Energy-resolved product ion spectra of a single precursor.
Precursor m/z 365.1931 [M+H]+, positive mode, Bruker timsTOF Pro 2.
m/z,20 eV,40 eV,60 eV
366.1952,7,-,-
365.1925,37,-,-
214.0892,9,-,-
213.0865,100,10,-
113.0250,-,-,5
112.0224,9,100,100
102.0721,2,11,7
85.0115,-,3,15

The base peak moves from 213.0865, C10H14FN2S+, at the lowest energy to 112.0224, C5H6NS+, at the highest.
Formula	C17H25FN6S
Smiles	[nH]1nc(C2CC2)nc1CN(C)CC1CC(F)CN1Cc1scnc1C
